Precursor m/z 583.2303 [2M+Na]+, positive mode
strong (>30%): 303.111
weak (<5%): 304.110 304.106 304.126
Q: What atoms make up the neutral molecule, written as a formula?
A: C17H16N2O2
Q: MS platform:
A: Bruker timsTOF Pro 2
Q: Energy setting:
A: 20/40/60 eV combined
Q: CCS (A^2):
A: 240.1
